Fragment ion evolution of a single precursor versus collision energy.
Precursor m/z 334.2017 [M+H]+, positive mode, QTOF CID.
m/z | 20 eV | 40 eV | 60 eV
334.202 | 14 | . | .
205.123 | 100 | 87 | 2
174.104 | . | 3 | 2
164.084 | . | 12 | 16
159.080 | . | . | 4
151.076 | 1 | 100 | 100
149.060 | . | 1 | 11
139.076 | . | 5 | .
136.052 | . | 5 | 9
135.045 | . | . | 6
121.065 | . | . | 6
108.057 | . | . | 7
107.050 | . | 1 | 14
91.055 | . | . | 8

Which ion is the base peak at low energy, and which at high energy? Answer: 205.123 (C13H17O2+) and 151.076 (C9H11O2+), respectively.
Fragments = 205.123 C13H17O2+; 164.084 C10H12O2+; 151.076 C9H11O2+; 149.060 C9H9O2+; 107.050 C7H7O+
Formula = C19H27NO4
Smiles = COc1ccc(C2(C(=O)N3CCC(O)CC3)CCCC2)cc1OC
